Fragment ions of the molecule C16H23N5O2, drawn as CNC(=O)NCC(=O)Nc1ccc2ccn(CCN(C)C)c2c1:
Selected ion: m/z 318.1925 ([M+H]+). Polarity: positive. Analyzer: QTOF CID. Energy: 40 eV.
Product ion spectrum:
[70.066, 4], [72.081, 100], [79.054, 7], [84.055, 8], [87.056, 5], [92.050, 40], [115.051, 3], [120.045, 9], [133.077, 3], [134.073, 3], [147.080, 11], [147.093, 4], [159.092, 33], [161.108, 6], [162.104, 59], [171.092, 4], [197.108, 6], [204.114, 5], [204.150, 15], [205.110, 3]
CCS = 173.7
